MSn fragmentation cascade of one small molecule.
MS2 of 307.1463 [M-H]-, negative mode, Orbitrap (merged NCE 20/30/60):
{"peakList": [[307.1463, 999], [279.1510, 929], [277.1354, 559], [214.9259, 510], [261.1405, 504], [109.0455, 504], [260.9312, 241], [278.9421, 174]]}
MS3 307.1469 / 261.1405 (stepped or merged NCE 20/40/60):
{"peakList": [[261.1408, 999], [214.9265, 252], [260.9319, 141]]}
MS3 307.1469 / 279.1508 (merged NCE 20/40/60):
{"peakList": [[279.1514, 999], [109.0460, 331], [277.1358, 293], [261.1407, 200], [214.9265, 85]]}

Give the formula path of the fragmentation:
C16H20FN2O3-, minus CH2O2 gives C15H18FN2O-
C16H20FN2O3-, minus CO gives C15H20FN2O2-
FORMULA	C16H21FN2O3
SMILES	Cc1ccc(CNC(=O)CN2CCCCC(O)C2=O)cc1F
NAME	N-[(3-fluoro-4-methylphenyl)methyl]-2-(3-hydroxy-2-oxoazepan-1-yl)acetamide
